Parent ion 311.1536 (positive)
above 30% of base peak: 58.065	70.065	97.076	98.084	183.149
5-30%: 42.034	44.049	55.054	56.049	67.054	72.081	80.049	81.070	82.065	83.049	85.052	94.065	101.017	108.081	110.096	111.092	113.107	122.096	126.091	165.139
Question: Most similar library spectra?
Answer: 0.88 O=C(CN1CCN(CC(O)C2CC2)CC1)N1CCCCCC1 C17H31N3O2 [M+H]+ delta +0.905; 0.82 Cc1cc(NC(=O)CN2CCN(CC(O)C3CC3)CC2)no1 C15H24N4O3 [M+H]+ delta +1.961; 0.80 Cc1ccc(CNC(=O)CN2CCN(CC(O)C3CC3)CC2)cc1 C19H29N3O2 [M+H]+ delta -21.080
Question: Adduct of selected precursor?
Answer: [M+H]+
Question: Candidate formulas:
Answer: C14H22N4O2S (-0.1 ppm), C15H28Cl2O2 (-1.0 ppm), C13H24ClFN2O3 (+1.2 ppm), C11H20F2N4O4 (+3.4 ppm); 14 CHNOPSFCl formulas within 5 ppm
Question: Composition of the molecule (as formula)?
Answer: C14H22N4O2S
Question: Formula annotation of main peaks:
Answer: 98.084 C5H10N2+, 97.076 C5H9N2+, 70.065 C4H8N+
Question: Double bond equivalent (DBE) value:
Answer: 6
Question: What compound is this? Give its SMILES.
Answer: O=C(CN1CCN(CC(O)C2CC2)CC1)Nc1nccs1
Question: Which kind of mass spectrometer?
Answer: Orbitrap ID-X
Question: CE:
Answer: 60% (normalized)
